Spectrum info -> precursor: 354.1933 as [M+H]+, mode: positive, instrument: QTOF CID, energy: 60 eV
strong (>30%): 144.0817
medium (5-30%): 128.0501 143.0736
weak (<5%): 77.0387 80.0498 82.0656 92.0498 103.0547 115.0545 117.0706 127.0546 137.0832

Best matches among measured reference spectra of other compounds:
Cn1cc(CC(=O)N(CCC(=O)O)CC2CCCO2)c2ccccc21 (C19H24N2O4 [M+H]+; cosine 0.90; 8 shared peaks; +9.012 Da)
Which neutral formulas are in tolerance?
C14H26F3N5S (-0.2 ppm), C19H23N5O2 (+2.4 ppm), C15H28FNO7 (+3.0 ppm); 33 CHNOPSFCl formulas within 10 ppm
Deduce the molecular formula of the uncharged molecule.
C19H23N5O2
Exercise: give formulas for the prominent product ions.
144.0817 C10H10N+, 143.0736 C10H9N+, 137.0832 C6H9N4+, 128.0501 C9H6N+, 80.0498 C5H6N+
Enter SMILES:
COC1CN(C(=O)CCc2cn(C)c3ccccc23)CC1c1c[nH]nn1
